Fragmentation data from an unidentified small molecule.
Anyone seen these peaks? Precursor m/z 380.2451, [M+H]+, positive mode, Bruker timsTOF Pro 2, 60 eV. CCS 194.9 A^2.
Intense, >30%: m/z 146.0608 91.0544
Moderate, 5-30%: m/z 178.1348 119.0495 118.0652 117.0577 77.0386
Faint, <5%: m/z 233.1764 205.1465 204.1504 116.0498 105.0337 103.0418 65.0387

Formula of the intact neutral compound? C22H29N5O. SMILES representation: COc1ccc(CN2CCCC(c3n[nH]c(C4CCCCC4)n3)C2)cc1C#N.
